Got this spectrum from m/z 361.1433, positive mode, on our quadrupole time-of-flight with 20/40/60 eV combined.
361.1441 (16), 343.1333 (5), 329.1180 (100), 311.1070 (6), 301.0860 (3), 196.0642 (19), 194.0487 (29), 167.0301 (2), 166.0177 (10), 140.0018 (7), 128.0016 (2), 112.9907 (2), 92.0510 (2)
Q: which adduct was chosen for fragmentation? [M+H]+. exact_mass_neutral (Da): 360.1353. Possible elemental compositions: C18H21ClN4O2 (+2.0 ppm), C18H23F3O2S (-2.9 ppm), C20H21FO5 (-3.5 ppm); 94 CHNOPSFCl formulas within 10 ppm. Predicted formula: C18H21ClN4O2. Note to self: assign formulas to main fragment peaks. 329.1180 C17H18ClN4O+, 196.0642 C9H11ClN3+, 194.0487 C9H9ClN3+, 166.0177 C7H5ClN3+, 140.0018 C5H3ClN3+. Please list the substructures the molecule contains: amide; methoxy; benzene ring; piperidine; pyrimidine; aryl chloride. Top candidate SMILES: COCc1cccc(NC(=O)c2nc(N3CCCCC3)ncc2Cl)c1. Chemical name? 5-chloro-N-[3-(methoxymethyl)phenyl]-2-(piperidin-1-yl)pyrimidine-4-carboxamide.
